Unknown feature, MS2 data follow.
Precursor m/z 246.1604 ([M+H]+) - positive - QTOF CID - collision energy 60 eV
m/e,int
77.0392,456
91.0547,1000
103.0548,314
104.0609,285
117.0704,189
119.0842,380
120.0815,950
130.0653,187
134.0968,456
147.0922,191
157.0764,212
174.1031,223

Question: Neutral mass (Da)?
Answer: 245.1528
Question: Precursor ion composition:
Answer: C14H20N3O+
Question: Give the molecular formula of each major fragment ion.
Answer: 134.0968 C9H12N+, 120.0815 C8H10N+, 119.0842 C9H11+, 103.0548 C8H7+, 77.0392 C6H5+
Question: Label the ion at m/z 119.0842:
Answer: C9H11+
Question: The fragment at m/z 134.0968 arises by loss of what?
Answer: C5H8N2O
Question: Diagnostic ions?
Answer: 77.0392 = phenyl
Question: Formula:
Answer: C14H19N3O
Question: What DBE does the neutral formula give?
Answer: 7
Question: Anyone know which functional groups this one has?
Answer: aniline nitrogen, benzene ring
Question: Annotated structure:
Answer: CCc1nc(CNc2c(C)cc(C)cc2C)no1
